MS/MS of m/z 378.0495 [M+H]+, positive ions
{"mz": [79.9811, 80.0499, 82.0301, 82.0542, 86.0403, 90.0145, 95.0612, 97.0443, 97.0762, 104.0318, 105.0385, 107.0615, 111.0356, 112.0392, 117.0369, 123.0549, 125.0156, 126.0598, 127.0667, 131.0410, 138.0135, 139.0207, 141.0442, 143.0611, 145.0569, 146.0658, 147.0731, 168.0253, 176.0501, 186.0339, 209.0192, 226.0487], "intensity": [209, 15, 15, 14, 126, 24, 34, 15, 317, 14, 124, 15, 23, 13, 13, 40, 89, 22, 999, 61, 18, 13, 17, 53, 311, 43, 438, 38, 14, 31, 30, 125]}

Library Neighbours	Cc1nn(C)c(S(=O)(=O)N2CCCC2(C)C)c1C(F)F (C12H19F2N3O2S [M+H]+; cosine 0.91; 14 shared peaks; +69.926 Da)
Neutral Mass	377.0412
Formula	C14H14ClF2N3O3S
Fragments	147.0731 C6H9F2N2+, 145.0569 C6H7F2N2+, 127.0667 C6H8FN2+, 97.0762 C5H9N2+, 79.9811 H2NO2S+
Rdbe	8
Smiles	Cc1nn(C)c(S(=O)(=O)NC2COc3cccc(Cl)c32)c1C(F)F
Instrument	Bruker timsTOF Pro 2
Collision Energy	60 eV
Ccs	171.5
